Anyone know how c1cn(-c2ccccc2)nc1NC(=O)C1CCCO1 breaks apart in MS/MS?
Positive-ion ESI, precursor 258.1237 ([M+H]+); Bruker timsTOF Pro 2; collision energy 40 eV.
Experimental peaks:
Peak m/z     intensity    Annotation
186.0669     32           C10H8N3O+
170.0720     22           C10H8N3+
160.0879     100          C9H10N3+
143.0612     26           C9H7N2+
119.0614     13
118.0661     18
116.0502     15
71.0496      62           C4H7O+
